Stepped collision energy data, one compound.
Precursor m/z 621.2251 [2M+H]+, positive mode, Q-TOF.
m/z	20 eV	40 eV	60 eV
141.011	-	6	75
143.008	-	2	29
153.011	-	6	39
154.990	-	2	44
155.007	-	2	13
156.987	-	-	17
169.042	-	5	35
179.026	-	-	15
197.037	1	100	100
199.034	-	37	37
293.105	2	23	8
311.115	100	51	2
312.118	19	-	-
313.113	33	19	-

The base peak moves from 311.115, C15H20ClN2O3+, at the lowest energy to 197.037, C10H10ClO2+, at the highest.
1. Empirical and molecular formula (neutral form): C15H19ClN2O3
2. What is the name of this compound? 5-chloro-N-[(5-oxopyrrolidin-2-yl)methyl]-2-propoxybenzamide
3. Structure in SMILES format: CCCOc1ccc(Cl)cc1C(=O)NCC1CCC(=O)N1
